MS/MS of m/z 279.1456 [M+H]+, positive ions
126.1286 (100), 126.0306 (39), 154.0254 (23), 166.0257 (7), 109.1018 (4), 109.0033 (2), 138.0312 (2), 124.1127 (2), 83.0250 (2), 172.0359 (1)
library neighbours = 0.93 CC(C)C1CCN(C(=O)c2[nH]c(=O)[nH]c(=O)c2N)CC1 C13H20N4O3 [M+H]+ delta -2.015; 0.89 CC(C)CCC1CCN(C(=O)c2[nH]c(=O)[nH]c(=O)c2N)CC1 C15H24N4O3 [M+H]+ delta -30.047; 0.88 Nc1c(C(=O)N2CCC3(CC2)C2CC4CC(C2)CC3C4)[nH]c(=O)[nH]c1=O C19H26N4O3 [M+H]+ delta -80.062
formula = C13H18N4O3
smiles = Nc1c(C(=O)N2CC3CCCCC3C2)[nH]c(=O)[nH]c1=O
instrument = Bruker timsTOF Pro 2
collision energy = 40 eV
ccs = 166.2
